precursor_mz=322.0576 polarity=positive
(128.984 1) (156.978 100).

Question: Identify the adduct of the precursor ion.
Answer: [M+H]+
Question: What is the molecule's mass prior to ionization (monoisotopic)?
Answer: 321.0493
Question: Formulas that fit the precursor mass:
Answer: C15H15NO3S2 (+3.1 ppm), C13H12N3O5P (-3.5 ppm), C8H16FNO9S (-8.3 ppm), C9H12ClN5O6 (+8.4 ppm); 75 CHNOPSFCl formulas within 10 ppm
Question: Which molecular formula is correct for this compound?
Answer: C15H15NO3S2
Question: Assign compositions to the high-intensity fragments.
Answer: 156.978 C6H5OS2+
Question: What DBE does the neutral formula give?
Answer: 9
Question: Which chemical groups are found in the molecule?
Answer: carboxylic acid, amide, thioether, benzene ring, thiophene
Question: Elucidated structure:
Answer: c1cc(CCC(=O)O)ccc1NC(=O)c1sccc1SC
Question: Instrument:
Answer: Bruker timsTOF Pro 2
Question: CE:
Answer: 20 eV
